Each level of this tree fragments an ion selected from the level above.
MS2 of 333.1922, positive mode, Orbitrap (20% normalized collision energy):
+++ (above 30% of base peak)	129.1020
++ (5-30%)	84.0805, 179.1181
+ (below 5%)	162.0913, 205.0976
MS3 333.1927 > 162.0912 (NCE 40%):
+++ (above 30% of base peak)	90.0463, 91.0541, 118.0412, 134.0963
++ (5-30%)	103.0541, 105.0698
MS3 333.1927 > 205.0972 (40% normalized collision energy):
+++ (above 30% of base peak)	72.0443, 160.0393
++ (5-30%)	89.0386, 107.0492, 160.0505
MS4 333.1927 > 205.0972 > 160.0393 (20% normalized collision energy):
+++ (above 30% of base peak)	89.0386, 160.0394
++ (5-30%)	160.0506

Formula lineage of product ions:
C17H25N4O3+ -(C7H13N3O2)-> C10H12NO+
C17H25N4O3+ -(C6H12N2O)-> C11H13N2O2+ -(C2H7N)-> C9H6NO2+
Precursor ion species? [M+H]+. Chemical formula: C17H24N4O3. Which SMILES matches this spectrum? CN(C)C(=O)c1ccc(CNC(=O)NC2CCCCNC2=O)cc1. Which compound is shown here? N,N-dimethyl-4-({[(2-oxoazepan-3-yl)carbamoyl]amino}methyl)benzamide.
